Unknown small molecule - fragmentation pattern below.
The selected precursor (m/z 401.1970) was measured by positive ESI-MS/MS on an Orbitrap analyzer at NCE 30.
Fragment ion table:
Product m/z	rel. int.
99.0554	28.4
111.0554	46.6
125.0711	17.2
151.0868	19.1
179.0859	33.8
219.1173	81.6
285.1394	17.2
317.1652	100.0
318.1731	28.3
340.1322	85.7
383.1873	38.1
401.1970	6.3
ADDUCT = [M+H]+
FORMULA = C24H24N4O2
NAME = SHIN1
SMILES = Cc1[nH]nc2c1C(c1cc(CO)cc(-c3ccccc3)c1)(C(C)C)C(C#N)=C(N)O2
